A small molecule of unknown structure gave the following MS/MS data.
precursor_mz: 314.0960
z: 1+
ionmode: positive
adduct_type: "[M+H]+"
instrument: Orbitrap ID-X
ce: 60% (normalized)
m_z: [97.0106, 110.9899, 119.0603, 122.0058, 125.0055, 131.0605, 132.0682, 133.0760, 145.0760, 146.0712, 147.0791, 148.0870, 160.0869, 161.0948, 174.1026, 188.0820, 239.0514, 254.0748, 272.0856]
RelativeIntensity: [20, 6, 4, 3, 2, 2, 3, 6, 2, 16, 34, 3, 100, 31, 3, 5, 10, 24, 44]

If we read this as [M+H]+, the neutral should be 314.0960 - 1.0073 = 313.0887 Da.
Only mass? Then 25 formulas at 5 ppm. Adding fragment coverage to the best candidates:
C8H17ClFN7OS -0.2 ppm, 78%
C16H15N3O2S +0.7 ppm, 100%
C13H16FN3O3S -2.9 ppm, 75%
C11H16ClN7S +3.5 ppm, 87%
C13H13F2N3O4 +4.2 ppm, 91%
C16H15N3O2S explains m/z 97.0106 as C5H5S+, a fragment for which C13H13F2N3O4 has no subformula.
Best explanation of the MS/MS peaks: C16H15N3O2S (+0.7 ppm, RDBE 11).
Working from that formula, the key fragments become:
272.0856 C14H14N3OS+, loss of ketene (C2H2O)
254.0748 C14H12N3S+, loss of C2H4O2
161.0948 C9H11N3+, loss of C7H5O2S
160.0869 C9H10N3+, loss of C7H6O2S
147.0791 C8H9N3+, loss of C8H7O2S
Cleaved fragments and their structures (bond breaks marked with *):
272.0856 *N=c1n(C)c2ccccc2n1CC(=O)c1cccs1
161.0948 *Cn1c(=N*)n(C)c2ccccc21
160.0869 *Cn1c(=N*)n(C)c2ccccc21
147.0791 *N=c1n(*)c2ccccc2n1C
This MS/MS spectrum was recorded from CC(=O)N=c1n(C)c2ccccc2n1CC(=O)c1cccs1, which has the formula C16H15N3O2S.
